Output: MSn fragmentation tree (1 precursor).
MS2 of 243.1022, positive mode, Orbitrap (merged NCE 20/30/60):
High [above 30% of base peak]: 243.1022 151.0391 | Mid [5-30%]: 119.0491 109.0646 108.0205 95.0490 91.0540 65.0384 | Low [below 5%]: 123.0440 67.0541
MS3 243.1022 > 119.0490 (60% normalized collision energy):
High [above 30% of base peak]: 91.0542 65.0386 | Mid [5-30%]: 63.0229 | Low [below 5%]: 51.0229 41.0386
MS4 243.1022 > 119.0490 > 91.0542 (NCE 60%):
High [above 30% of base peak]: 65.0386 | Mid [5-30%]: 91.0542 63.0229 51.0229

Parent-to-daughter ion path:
C15H15O3+ -(C7H8O2)-> C8H7O+ -(CO)-> C7H7+
- Precursor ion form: [M+H]+
- Top-ranked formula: C15H14O3
- Structural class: Benzene and substituted derivatives / Benzophenones
- Connectivity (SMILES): COc1ccc(C(=O)c2ccc(C)cc2)c(O)c1
- Compound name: Mexenone
